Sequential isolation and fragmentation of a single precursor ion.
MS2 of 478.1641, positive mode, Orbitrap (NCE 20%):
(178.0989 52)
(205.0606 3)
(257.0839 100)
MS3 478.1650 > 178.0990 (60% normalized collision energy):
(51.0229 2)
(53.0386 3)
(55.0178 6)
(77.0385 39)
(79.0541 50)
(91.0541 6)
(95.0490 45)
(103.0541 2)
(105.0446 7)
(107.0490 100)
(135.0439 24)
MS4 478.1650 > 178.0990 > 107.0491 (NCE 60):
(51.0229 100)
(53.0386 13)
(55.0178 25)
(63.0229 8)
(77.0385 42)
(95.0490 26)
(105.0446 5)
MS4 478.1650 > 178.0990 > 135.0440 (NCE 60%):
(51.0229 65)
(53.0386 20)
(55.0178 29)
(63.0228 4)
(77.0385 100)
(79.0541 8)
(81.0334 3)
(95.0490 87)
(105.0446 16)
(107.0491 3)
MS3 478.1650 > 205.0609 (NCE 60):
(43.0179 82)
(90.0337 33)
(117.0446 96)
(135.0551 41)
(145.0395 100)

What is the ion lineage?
C22H28N3O7S+ -(C11H14N3O5S)-> C11H14O2+ -(C4H7O)-> C7H7O+
C22H28N3O7S+ -(C11H14N3O5S)-> C11H14O2+ -(C3H7)-> C8H7O2+
C22H28N3O7S+ -(C12H19NO4S)-> C10H9N2O3+
- Adduct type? [M+NH4]+
- Formula: C22H24N2O7S
- What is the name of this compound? Apremilast
- Structure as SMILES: CCOc1cc(C(CS(C)(=O)=O)N2C(=O)c3cccc(NC(C)=O)c3C2=O)ccc1OC
